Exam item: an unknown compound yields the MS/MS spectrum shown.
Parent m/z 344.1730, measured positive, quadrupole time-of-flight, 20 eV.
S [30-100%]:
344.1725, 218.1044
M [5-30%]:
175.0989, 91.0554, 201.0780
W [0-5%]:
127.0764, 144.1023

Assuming [M+H]+, what neutral mass results? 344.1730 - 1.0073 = 343.1657 Da.
Candidates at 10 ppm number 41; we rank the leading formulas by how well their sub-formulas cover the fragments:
C14H22FN5O4 +0.4 ppm, 100%
C15H26N3O4P -1.1 ppm, 100%
C16H26ClN3O3 -1.6 ppm, 100%
C17H21N5O3 +3.7 ppm, 100%
Tied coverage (C17H21N5O3 / C14H22FN5O4). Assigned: C17H21N5O3 | +3.7 ppm | RDBE 10
Peak-by-peak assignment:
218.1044 C10H12N5O+, loss of C7H10O2
201.0780 C10H9N4O+, loss of C7H13NO2
175.0989 C9H11N4+, loss of C8H11NO3
91.0554 C7H7+, loss of C10H15N5O3; benzyl/tropylium
Confirmed: O=C(Nc1ncn(Cc2ccccc2)n1)NC1CCC(C(=O)O)CC1 (C17H21N5O3).
Similar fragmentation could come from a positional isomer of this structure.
